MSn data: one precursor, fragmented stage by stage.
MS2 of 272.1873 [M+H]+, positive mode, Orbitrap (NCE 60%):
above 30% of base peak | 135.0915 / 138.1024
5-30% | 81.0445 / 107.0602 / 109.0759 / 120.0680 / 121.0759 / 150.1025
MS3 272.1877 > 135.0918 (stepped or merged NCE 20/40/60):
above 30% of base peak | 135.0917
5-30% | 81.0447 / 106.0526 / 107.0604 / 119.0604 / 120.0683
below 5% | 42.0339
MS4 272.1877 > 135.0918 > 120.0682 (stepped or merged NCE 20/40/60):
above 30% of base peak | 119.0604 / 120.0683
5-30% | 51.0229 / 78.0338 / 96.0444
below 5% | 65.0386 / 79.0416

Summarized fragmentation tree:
C15H22N5+ -(C7H11N3)-> C8H11N2+ -(CH3)-> C7H8N2+
Chemical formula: C15H21N5
Annotation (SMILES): c1c[nH]c(C2CCN(c3cc(CC)nc(C)n3)CC2)n1
